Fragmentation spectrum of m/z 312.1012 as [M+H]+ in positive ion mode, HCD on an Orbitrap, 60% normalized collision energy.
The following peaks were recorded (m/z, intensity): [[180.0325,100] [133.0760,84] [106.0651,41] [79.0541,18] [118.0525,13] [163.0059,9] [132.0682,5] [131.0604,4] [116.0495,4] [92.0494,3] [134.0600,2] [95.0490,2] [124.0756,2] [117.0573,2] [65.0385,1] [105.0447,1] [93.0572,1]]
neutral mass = 311.0938
fragments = 180.0325 C8H7ClN3+; 133.0760 C8H9N2+; 106.0651 C7H8N+
formula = C16H14ClN5
smiles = Clc1ccc2ncnc(N3C4CCC3c3cn[nH]c3C4)c2c1
